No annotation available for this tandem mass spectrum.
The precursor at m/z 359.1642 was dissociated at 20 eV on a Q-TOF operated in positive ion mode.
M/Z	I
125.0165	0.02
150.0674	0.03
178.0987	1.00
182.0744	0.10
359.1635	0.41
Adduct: [M+H]+
Formula: C19H23ClN4O
Smiles: Cn1nc(C2CCC2)cc1NC(=O)N(Cc1ccc(Cl)cc1)C1CC1
Name: 1-[(4-chlorophenyl)methyl]-3-(3-cyclobutyl-1-methyl-1H-pyrazol-5-yl)-1-cyclopropylurea
